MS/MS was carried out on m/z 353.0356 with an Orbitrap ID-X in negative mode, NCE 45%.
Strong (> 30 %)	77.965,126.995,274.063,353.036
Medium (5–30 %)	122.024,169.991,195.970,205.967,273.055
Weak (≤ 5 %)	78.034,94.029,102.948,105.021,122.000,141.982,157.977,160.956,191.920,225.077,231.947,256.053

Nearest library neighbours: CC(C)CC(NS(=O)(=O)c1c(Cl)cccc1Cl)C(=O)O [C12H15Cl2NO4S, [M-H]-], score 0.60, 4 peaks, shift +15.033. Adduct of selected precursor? [M-H]-. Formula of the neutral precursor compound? C15H15ClN2O4S. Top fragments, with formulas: 274.063 C15H13ClNO2-; 273.055 C15H12ClNO2-; 169.991 C6H4NO3S-; 126.995 C6H4ClO-; 77.965 NO2S-. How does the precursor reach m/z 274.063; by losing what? HNO2S. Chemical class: Anilides. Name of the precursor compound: Xipamide. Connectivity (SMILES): Cc1cccc(C)c1NC(=O)c1cc(S(N)(=O)=O)c(Cl)cc1O.
